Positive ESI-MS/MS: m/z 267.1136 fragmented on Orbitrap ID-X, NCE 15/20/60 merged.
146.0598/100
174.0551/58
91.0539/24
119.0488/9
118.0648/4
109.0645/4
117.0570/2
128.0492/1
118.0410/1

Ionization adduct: [M+H]+
Determine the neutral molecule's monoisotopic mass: 266.1055
Proposed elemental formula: C16H14N2O2
Anyone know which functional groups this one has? amide; lactam; benzene ring
What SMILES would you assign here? O=C(CN1Cc2ccccc2C1=O)Nc1ccccc1
